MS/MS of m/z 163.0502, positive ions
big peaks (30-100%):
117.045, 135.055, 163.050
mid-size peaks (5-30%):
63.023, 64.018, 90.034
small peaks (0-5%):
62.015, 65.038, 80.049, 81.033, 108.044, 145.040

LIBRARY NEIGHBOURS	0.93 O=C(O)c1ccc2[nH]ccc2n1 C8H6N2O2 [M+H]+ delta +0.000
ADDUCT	[M+H]+
FORMULA	C8H6N2O2
FRAGMENTS	135.055 C7H7N2O+; 117.045 C7H5N2+
GROUPS	carboxylic acid, pyridine
SMILES	O=C(O)c1ccc2cc[nH]c2n1
INSTRUMENT	Orbitrap ID-X, MSn scans merged into one pseudo-MS2
COLLISION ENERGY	merged NCE 20/30/40/60
